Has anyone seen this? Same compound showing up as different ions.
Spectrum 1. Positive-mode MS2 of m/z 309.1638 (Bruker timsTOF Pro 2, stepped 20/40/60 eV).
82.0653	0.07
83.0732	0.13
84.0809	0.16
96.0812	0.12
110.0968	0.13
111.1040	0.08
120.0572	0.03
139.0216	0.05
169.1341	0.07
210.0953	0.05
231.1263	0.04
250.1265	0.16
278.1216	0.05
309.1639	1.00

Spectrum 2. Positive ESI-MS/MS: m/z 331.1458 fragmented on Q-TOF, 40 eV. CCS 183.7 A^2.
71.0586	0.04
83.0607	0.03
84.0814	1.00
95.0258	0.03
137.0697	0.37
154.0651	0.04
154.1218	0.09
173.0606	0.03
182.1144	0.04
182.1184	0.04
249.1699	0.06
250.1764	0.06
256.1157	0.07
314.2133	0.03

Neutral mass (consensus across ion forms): 308.1565 from 309.1638 as [M+H]+; 308.1566 from 331.1458 as [M+Na]+
Identify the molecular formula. C16H24N2O2S. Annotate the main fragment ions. from the [M+Na]+ precursor, 154.1218 C9H16NO+, 137.0697 C5H10N2NaO+, 84.0814 C5H10N+, 83.0607 C4H7N2+, 71.0586 C3H7N2+. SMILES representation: CNC(=O)C1CCCN(CCOc2ccc(SC)cc2)C1.
